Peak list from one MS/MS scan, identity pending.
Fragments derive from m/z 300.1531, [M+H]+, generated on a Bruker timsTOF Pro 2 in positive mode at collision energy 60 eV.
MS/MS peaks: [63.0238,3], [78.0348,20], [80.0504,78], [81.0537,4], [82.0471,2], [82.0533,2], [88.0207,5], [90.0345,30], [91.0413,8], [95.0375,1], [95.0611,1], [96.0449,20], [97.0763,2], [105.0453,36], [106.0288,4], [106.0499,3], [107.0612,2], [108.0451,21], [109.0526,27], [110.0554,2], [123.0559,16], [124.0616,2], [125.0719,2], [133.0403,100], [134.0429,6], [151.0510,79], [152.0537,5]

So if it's [M+H]+, the molecule itself is 300.1531 - 1.0073 = 299.1458 Da.
Candidate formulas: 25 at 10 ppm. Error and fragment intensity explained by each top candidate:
C12H24F2NO3P -1.2 ppm, 86%
C9H17N9O3 +1.3 ppm, 98%
C14H19F2N3O2 +4.3 ppm, 98%
Fragment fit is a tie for C14H19F2N3O2 and C9H17N9O3. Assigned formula C14H19F2N3O2 (+4.3 ppm, RDBE 6).
Fragment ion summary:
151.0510 C7H7N2O2+, loss of C7H13F2N
109.0526 C6H7NO+, loss of C8H13F2N2O
106.0288 C6H4NO+, loss of C8H16F2N2O
105.0453 C6H5N2+, loss of C8H15F2NO2
96.0449 C5H6NO+, loss of C9H14F2N2O
90.0345 C3H5FNO+, loss of C11H15FN2O
88.0207 C3H3FNO+, loss of C11H17FN2O
Fragment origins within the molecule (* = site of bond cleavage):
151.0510 *Oc1cc(CNC(*)=O)ccn1
109.0526 *Cc1ccnc(O*)c1
106.0288 *Cc1ccnc(O*)c1
105.0453 *NCc1ccnc(*)c1
In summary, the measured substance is O=C(NCc1ccnc(OC2CCCC2)c1)NCC(F)F, of composition C14H19F2N3O2.
